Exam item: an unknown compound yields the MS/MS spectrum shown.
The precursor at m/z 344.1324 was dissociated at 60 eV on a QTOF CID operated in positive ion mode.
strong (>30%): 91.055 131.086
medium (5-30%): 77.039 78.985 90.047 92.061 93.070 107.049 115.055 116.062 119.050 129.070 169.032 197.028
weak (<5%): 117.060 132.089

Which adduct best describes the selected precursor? [M+H]+. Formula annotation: C19H21NO3S. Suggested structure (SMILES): Cc1ccc(S(C)(=O)=O)cc1C(=O)NC1(C)Cc2ccccc2C1. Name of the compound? 5-methanesulfonyl-2-methyl-N-(2-methyl-2,3-dihydro-1H-inden-2-yl)benzamide.
